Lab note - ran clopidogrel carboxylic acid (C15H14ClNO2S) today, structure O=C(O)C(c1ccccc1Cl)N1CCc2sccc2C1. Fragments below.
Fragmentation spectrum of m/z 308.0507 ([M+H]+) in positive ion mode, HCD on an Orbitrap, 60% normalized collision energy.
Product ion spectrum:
strong (>30%): 113.0152 [C6H6Cl+] 125.0152 [C7H6Cl+] 141.0101 [C7H6ClO+] 152.0261 [C8H7ClN+] 169.0051 [C8H6ClO2+]
medium (5-30%): 77.0386 [C6H5+] 95.0491 140.0261 [C7H7ClN+] 170.0369 [C8H9ClNO+] 189.0099 [C11H6ClO+]
weak (<5%): 189.0237
